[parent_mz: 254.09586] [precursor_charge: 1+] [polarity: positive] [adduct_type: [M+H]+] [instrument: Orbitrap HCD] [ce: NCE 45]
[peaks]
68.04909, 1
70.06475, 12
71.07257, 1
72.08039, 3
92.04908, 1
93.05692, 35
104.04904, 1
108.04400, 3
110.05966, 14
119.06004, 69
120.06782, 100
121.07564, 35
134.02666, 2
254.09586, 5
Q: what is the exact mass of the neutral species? 253.0885. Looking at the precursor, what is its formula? C11H16N3O2S+. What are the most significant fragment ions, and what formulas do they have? 121.07564 C7H9N2+; 120.06782 C7H8N2+; 119.06004 C7H7N2+; 93.05692 C6H7N+; 70.06475 C4H8N+. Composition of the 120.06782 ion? C7H8N2+. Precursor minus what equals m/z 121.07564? C4H7NO2S. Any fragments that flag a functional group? 70.06475 = pyrrolinium (proline/pyrrolidine immonium). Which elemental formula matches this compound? C11H15N3O2S. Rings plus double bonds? 6. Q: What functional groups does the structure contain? sulfonamide; pyridine; pyrrolidine. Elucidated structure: c1ccnc2c1CCN2S(=O)(=O)N1CCCC1.
